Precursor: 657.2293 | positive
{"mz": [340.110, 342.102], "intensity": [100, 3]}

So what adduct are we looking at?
[2M+Na]+
Composition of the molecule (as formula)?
C16H19N3O2S
Instrument:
Bruker timsTOF Pro 2
Collision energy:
stepped 20/40/60 eV
Collision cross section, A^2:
272.4
